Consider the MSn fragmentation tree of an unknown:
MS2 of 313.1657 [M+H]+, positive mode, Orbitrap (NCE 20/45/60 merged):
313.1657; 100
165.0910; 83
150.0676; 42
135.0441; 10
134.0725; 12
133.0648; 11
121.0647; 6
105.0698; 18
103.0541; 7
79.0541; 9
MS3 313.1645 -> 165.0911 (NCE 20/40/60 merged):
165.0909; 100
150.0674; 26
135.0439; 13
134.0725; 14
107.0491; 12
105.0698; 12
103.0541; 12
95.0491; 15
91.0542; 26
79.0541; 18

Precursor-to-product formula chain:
C17H21N4O2+ -(C7H8N4)-> C10H13O2+
{"formula": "C17H20N4O2", "smiles": "c1cn2nc(C)cc2c(NCCc2ccc(OC)c(OC)c2)n1"}
